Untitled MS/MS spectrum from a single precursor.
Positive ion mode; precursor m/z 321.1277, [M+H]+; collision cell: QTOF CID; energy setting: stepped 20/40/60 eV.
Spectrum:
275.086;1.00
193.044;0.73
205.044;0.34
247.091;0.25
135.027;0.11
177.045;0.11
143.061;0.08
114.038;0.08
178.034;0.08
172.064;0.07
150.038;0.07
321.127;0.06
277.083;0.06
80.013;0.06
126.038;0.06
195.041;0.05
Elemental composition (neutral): C16H20N2O3S. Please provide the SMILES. CCOC(=O)CCCCn1nc(-c2ccc(C)s2)ccc1=O.
